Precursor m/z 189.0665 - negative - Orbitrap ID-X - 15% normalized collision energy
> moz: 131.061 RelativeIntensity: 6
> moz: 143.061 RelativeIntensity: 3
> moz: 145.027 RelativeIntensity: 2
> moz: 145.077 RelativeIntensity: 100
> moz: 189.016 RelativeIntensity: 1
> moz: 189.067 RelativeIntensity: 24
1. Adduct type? [M-H]-
2. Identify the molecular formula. C10H10N2O2
3. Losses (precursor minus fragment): CO2 (carbon dioxide) to 145.077
4. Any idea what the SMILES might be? Cc1ccc2ncn(CC(=O)O)c2c1
